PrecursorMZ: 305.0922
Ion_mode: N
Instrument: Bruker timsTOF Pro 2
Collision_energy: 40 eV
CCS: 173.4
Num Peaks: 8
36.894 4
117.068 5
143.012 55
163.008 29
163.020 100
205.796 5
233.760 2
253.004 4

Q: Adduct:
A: [M-H]-
Q: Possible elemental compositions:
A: C13H14F4N2O2 (+1.1 ppm), C10H21ClF2N2O2S (+4.7 ppm), C12H20FN2O2PS (+9.0 ppm); 52 CHNOPSFCl formulas within 10 ppm
Q: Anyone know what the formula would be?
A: C13H14F4N2O2
Q: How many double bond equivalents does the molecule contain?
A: 6
Q: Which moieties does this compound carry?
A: amide; benzene ring; trifluoromethyl; aryl fluoride
Q: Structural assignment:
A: CC(C)(CNC(=O)c1cc(C(F)(F)F)ccc1F)C(N)=O
